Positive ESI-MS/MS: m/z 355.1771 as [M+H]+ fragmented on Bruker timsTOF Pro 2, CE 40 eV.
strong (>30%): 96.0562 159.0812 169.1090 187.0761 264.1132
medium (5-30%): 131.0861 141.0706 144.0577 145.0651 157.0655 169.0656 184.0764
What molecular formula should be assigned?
C19H22N4O3
What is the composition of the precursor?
C19H23N4O3+
Total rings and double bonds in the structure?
11
Suggested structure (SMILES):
CN(C)C(=O)Cn1ccc(NC(=O)C2CC23CCOc2ccccc23)n1
